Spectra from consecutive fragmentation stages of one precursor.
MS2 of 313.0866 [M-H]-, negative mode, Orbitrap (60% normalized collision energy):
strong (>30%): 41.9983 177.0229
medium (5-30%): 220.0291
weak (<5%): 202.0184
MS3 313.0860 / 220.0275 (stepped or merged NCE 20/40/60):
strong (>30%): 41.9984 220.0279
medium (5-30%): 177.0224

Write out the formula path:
C16H14ClN4O-, minus C6H7N gives C10H7ClN3O-
Formula: C16H15ClN4O
Smiles: CC(NC(=O)c1cn[nH]c1-c1cccc(Cl)c1)c1ccc[nH]1
